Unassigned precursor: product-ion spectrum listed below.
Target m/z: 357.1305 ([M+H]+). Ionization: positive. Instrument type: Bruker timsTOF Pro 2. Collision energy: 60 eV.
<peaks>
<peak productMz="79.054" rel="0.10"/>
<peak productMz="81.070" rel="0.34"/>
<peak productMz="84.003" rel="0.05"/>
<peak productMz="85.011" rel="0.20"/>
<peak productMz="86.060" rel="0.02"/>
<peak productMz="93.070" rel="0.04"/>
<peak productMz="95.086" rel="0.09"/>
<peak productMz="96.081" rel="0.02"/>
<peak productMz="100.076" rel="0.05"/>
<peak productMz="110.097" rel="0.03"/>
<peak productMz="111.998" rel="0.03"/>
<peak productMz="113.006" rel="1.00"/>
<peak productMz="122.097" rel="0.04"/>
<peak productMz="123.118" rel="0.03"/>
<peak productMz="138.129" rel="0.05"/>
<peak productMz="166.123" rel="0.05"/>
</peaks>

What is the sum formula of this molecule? C16H24N2O3S2
Resolved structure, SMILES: CS(=O)(=O)c1ccc(CNC(=O)N2CCC(C3CCCC3)C2)s1
